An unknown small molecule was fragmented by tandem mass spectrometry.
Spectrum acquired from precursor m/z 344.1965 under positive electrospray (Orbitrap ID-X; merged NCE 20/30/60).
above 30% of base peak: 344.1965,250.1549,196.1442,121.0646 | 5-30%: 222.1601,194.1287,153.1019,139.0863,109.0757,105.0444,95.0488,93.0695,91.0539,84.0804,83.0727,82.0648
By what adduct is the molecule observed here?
[M+H]+
Composition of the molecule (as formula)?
C19H25N3O3
Detected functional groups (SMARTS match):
amide; benzene ring; piperidine
Proposed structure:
c1(OC(C)C(=O)N2CCC(c3nnc(C(C)C)o3)CC2)ccccc1
